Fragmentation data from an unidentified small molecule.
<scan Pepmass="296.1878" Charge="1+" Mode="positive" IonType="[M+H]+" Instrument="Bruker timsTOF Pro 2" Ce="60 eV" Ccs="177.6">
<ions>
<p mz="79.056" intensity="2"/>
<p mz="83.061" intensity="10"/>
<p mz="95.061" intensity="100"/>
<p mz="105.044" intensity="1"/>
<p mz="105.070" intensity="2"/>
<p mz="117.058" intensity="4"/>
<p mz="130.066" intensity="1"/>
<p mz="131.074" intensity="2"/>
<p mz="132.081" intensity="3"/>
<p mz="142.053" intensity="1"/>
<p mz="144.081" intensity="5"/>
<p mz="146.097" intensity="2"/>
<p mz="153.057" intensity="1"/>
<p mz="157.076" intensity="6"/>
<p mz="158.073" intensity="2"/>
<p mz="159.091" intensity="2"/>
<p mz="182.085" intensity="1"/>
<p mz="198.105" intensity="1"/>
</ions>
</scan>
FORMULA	C17H21N5
SMILES	Cc1ccc(C)c(-n2ncc(NCc3nccn3C)c2C)c1
